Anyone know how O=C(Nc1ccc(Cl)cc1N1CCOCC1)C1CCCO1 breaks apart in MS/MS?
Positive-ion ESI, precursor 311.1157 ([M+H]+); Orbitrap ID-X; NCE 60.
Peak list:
m (5–30 %): [41.0384,43.0540,251.0553]
s (> 30 %): [71.0487]
